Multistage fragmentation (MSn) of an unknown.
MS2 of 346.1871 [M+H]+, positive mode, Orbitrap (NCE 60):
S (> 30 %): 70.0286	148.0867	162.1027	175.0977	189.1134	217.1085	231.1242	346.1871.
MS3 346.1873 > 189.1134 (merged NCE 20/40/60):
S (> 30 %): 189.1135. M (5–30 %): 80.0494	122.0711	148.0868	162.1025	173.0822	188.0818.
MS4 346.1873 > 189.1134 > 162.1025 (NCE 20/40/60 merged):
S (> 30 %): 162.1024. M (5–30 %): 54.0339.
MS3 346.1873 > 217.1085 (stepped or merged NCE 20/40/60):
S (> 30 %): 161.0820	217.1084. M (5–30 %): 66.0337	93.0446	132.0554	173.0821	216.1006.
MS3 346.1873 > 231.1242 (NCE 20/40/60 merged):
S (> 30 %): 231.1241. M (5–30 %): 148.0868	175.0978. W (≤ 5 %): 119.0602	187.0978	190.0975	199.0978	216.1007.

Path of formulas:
C17H24N5O3+ -(C7H11NO3)-> C10H13N4+ -(CHN)-> C9H12N3+
C17H24N5O3+ -(C6H11NO2)-> C11H13N4O+
C17H24N5O3+ -(C5H9NO2)-> C12H15N4O+
Q: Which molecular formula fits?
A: C17H23N5O3
Q: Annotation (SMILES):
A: C1C(C(=O)N2CCOCC2)OCCN1c1cc(C)nc2cc(C)nn12
